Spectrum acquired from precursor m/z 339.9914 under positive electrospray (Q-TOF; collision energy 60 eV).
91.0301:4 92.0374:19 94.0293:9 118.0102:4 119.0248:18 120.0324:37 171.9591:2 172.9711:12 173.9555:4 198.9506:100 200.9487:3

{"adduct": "[M+H]+", "formula": "C10H9BrF3N3O2", "precursor_ion": "C10H10BrF3N3O2+", "rdbe": "6", "smiles": "O=C(Nc1ccncc1Br)N1CC(O)(C(F)(F)F)C1", "name": "N-(3-bromopyridin-4-yl)-3-hydroxy-3-(trifluoromethyl)azetidine-1-carboxamide"}
